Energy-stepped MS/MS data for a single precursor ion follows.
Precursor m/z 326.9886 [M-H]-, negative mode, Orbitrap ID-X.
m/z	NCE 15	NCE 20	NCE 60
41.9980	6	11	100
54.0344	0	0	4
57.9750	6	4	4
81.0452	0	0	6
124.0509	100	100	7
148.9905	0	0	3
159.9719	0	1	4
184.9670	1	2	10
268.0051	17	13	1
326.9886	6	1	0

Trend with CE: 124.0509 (C5H6N3O-) dominant early, 41.9980 (CNO-) dominant late.
Candidate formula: C12H10Cl2N4OS
Putative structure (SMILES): Cn1nccc1C(=O)NC(=S)Nc1cc(Cl)cc(Cl)c1
